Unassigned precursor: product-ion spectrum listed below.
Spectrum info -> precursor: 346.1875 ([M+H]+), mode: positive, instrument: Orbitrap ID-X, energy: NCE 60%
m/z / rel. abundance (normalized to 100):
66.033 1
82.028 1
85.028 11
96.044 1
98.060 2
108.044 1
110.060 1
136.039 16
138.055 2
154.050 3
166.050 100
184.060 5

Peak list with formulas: 166.050 C8H8NO3+; 136.039 C7H6NO2+. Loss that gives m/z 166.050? C9H16N4. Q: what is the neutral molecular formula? C17H23N5O3. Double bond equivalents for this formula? 9. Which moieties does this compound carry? amide, methoxy, pyridine, piperidine. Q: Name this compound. 3-[4-(5-ETHYL-4H-1,2,4-TRIAZOL-3-YL)PIPERIDINE-1-CARBONYL]-2,6-DIMETHOXYPYRIDINE. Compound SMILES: CCc1nc(C2CCN(C(=O)c3ccc(OC)nc3OC)CC2)n[nH]1.
